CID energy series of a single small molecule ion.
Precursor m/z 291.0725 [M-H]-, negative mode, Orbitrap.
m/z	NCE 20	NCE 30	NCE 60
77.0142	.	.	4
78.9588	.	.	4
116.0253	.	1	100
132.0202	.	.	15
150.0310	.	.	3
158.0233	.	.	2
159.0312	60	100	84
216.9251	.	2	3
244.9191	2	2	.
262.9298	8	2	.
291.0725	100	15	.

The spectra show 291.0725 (C12H11N4O5-) as the strongest signal at low energy, with 116.0253 (C6H2N3-) taking its place at high energy.
Deduce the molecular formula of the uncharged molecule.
C12H12N4O5
Assigned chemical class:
Pyrrolopyrimidine nucleosides and nucleotides
Connectivity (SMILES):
N#Cc1cn(C2OC(CO)C(O)C2O)c2nc[nH]c(=O)c12
Any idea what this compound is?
Jaspamycin
